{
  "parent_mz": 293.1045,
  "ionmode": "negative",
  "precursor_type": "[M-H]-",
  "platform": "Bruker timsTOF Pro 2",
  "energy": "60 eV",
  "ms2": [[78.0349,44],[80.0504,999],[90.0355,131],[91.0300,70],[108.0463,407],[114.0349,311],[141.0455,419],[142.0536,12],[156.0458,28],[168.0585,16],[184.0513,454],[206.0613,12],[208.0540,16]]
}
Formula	C16H14N4O2
Smiles	Cn1ccc(C(=O)Nc2cccc(-c3ccn[nH]3)c2)cc1=O
